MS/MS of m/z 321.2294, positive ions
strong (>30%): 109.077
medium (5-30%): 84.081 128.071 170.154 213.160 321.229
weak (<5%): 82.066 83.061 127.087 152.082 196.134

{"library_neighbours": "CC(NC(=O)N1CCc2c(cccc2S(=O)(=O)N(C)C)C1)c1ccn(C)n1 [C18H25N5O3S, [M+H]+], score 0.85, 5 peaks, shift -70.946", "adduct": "[M+H]+", "formula": "C17H28N4O2", "fragments": "128.071 C6H10NO2+; 109.077 C6H9N2+; 84.081 C5H10N+", "diagnostic_ions": "84.081 = tetrahydropyridinium (piperidine type)", "groups": "urea, piperidine, pyrazole", "name": "4-(cyclopentyloxy)-N-[1-(1-methyl-1H-pyrazol-3-yl)ethyl]piperidine-1-carboxamide", "smiles": "C1CCC(OC2CCN(C(=O)NC(C)c3ccn(C)n3)CC2)C1", "instrument": "Bruker timsTOF Pro 2", "collision_energy": "stepped 20/40/60 eV", "ccs": "185.1"}
